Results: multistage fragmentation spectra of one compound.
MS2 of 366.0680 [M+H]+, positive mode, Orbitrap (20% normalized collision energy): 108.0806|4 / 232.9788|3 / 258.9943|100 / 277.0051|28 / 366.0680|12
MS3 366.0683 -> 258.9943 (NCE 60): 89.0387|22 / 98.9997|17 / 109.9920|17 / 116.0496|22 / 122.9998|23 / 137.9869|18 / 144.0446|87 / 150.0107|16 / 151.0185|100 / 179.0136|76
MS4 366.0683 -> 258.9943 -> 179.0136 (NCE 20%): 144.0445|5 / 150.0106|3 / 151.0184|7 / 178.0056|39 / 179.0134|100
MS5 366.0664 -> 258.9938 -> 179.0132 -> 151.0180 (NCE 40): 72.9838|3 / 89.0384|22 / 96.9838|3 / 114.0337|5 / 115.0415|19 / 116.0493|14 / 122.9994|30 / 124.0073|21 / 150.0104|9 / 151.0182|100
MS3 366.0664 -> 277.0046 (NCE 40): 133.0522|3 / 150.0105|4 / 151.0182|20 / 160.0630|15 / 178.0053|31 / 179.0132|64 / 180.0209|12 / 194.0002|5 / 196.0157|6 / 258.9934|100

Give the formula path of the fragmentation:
C16H17ClN3O3S+ -(C7H9N)-> C9H8ClN2O3S+ -(H2NO2S)-> C9H6ClNO+ -(CO)-> C8H6ClN+
- Chemical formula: C16H16ClN3O3S
- Into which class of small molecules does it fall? Organoheterocyclic compounds > Diazanaphthalenes > Benzodiazines
- Proper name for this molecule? BIDD:GT0410
- Annotated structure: Cc1ccccc1N1C(=O)c2cc(S(N)(=O)=O)c(Cl)cc2NC1C
